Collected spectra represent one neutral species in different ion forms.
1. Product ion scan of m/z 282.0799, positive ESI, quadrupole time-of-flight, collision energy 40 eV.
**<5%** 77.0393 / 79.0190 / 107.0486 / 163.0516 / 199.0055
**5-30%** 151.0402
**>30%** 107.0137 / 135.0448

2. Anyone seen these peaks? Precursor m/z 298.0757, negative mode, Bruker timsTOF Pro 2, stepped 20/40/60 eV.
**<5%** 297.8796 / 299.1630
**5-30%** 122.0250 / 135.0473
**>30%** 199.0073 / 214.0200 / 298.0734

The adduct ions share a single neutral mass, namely 299.0832 from 282.0799 as [M+H-H2O]+, 299.0830 from 298.0757 as [M-H]-.
1. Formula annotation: C13H17NO5S
2. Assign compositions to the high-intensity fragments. from the [M+H-H2O]+ precursor, 135.0448 C8H7O2+, 107.0137 C6H3O2+
3. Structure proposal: O=S(=O)(NCC1(O)CCC1)c1ccc2c(c1)OCCO2
